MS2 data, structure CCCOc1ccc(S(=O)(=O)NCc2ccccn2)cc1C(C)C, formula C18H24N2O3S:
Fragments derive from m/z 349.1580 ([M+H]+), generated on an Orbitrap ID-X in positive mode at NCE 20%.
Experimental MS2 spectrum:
<pre>
pk 107.0603 2
pk 171.0222 29
pk 205.1335 3
pk 241.0893 25
pk 331.1472 8
pk 349.1575 100
</pre>
